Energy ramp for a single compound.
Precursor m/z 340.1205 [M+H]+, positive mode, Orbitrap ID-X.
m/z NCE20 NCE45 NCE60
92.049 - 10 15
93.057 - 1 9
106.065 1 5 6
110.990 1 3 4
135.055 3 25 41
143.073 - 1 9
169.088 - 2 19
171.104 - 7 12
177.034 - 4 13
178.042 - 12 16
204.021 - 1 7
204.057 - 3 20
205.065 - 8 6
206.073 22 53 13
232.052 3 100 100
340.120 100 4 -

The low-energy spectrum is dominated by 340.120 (C19H19ClN3O+), the high-energy spectrum by 232.052 (C13H11ClNO+).
Which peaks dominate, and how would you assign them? 232.052 C13H11ClNO+; 206.073 C12H13ClN+; 204.057 C12H11ClN+; 178.042 C10H9ClN+; 177.034 C13H5O+; 171.104 C12H13N+; 169.088 C12H11N+; 135.055 C7H7N2O+
Molecular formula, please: C19H18ClN3O
Predicted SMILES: CCn1cc(-c2ccc(Cl)cc2)cc1C(=O)NCc1cccnc1
Compound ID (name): 4-(4-CHLOROPHENYL)-1-ETHYL-N-[(PYRIDIN-3-YL)METHYL]-1H-PYRROLE-2-CARBOXAMIDE
